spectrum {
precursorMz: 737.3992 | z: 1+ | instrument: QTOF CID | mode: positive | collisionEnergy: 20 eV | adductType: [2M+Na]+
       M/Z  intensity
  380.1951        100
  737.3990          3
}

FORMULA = C20H27N3O3
FRAGMENTS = 380.1951 C20H27N3NaO3+
